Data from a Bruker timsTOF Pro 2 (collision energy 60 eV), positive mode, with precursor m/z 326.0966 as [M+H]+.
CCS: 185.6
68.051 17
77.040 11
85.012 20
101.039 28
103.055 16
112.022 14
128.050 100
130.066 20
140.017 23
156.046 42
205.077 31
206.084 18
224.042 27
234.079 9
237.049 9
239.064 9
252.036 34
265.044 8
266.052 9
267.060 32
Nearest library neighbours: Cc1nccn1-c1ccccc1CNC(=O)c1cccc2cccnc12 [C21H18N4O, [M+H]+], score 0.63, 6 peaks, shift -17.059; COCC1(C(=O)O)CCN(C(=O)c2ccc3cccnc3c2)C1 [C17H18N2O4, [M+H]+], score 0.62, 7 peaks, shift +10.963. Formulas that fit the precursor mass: C12H18F3N3S2 (-0.3 ppm), C14H13F6NO (-2.5 ppm), C17H15N3O2S (+2.5 ppm); 66 CHNOPSFCl formulas within 10 ppm. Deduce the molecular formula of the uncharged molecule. C17H15N3O2S. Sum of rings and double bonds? 12. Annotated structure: CNC(=O)c1ccc(C=Cc2nc(=O)c3c(C)csc3[nH]2)cc1.
